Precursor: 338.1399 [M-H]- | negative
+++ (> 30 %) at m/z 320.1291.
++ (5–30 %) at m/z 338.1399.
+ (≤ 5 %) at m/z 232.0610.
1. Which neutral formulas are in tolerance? C20H21NO4 (+0.3 ppm), C10H19F2N7O4 (+1.5 ppm), C13H27ClN3O3P (-2.0 ppm); 23 CHNOPSFCl formulas within 5 ppm
2. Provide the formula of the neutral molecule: C20H21NO4
3. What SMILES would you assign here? C1Cc2ccccc2CC1(O)CNC(=O)c1ccc(C(=O)OC)cc1
4. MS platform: Orbitrap ID-X
5. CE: NCE 20%
